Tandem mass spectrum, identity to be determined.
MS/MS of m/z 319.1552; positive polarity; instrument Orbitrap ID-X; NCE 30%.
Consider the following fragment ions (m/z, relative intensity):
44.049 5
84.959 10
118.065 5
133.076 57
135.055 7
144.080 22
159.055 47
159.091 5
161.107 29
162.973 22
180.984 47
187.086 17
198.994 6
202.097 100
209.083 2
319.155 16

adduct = [M+H]+
fragments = 202.097 C11H12N3O+, 187.086 C11H11N2O+, 161.107 C10H13N2+, 159.055 C9H7N2O+, 144.080 C10H10N+, 133.076 C8H9N2+, 118.065 C8H8N+, 44.049 C2H6N+
formula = C19H18N4O
rdbe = 13
groups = urea; benzene ring; indole
smiles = O=C(NCCn1ccc2ccccc21)Nc1c[nH]c2ccccc12
